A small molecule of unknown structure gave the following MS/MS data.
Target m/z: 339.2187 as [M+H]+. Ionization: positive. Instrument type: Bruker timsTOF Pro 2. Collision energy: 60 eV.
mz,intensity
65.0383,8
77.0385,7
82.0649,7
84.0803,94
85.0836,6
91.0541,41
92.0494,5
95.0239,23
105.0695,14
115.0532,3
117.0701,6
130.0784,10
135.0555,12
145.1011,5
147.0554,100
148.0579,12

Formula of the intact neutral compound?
C20H26N4O
Notes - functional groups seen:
amide; tertiary amine; benzene ring; pyrrolidine; pyrazole
Putative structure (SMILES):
Cc1ccccc1C1CCN(C(=O)c2cc(C3CCCN3C)n[nH]2)C1
Best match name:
5-[3-(2-methylphenyl)pyrrolidine-1-carbonyl]-3-(1-methylpyrrolidin-2-yl)-1H-pyrazole
